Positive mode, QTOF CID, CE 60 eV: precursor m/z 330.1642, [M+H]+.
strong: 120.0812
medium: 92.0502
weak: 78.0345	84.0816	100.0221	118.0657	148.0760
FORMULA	C18H23N3OS
FRAGMENTS	120.0812 C8H10N+; 92.0502 C6H6N+; 84.0816 C5H10N+
DIAGNOSTIC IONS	84.0816 = tetrahydropyridinium (piperidine type)
SMILES	c1(C)csc(C2CCCCN2C(=O)CCCc2ccccn2)n1
